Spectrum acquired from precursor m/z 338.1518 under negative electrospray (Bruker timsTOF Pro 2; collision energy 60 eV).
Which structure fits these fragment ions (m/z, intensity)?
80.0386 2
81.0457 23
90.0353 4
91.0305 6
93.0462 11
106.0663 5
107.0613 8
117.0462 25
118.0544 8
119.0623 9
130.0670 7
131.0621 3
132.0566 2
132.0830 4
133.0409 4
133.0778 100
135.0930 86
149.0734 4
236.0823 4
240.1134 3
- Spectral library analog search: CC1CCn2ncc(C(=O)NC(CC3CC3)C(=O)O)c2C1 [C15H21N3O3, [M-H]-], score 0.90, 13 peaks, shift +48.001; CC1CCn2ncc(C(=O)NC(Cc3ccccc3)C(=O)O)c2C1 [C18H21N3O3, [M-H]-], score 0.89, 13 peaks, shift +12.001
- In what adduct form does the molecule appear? [M-H]-
- Formulas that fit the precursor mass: C11H23ClFN7O2 (+1.5 ppm), C19H21N3O3 (+2.3 ppm), C12H26N3O6P (+9.3 ppm), C17H20F3N3O (+9.5 ppm), C24H21NO (-9.5 ppm); 44 CHNOPSFCl formulas within 10 ppm
- MolecularFormula: C19H21N3O3
- What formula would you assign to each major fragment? 135.0930 C8H11N2-, 133.0778 C8H9N2-, 117.0462 C7H5N2-, 93.0462 C5H5N2-, 81.0457 C4H5N2-
- Annotation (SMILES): CC1CCn2ncc(C(=O)N3CCc4c(cccc4C(=O)O)C3)c2C1
- Name: 2-{5-methyl-4H,5H,6H,7H-pyrazolo[1,5-a]pyridine-3-carbonyl}-1,2,3,4-tetrahydroisoquinoline-5-carboxylic acid
